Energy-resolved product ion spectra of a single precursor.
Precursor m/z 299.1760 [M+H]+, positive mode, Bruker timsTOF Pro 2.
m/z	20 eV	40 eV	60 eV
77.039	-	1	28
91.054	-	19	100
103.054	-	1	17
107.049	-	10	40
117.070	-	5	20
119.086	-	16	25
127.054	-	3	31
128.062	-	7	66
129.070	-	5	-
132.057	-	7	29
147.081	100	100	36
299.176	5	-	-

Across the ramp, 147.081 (C10H11O+) is the base peak at the low end and 91.054 (C7H7+) at the high end.
Formula: C18H22N2O2
Name: 1-cyano-N-[2-(2,3-dihydro-1-benzofuran-5-yl)ethyl]cyclohexane-1-carboxamide
Smiles: N#CC1(C(=O)NCCc2ccc3c(c2)CCO3)CCCCC1
